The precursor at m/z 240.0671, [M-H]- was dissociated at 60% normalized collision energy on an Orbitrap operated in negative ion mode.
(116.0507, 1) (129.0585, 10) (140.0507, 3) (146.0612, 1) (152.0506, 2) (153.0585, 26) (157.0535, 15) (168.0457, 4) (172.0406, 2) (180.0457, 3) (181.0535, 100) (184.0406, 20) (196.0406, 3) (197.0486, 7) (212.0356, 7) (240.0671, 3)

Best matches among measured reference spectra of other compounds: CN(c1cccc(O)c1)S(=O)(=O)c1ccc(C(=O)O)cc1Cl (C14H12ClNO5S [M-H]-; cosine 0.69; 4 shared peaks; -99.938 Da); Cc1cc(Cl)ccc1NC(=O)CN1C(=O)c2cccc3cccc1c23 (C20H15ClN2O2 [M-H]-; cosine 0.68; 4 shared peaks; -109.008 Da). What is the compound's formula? C14H11NO3. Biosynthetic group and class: Alkaloids > Tryptophan alkaloids. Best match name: Clausine E. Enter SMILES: COC(=O)c1cc(O)c2[nH]c3ccccc3c2c1.
